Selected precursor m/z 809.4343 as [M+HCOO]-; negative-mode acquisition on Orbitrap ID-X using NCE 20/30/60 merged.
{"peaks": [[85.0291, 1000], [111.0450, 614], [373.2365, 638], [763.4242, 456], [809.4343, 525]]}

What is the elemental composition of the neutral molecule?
C41H64O13
State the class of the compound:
Steroid lactones
List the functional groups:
lactone; alcohol; glycoside; steroid-type tetracycle
Compound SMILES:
CC1OC(OC2C(O)CC(OC3C(O)CC(OC4CCC5(C)C(CCC6C5CCC5(C)C(C7=CC(=O)OC7)CCC65O)C4)OC3C)OC2C)CC(O)C1O
Which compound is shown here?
digitoxin
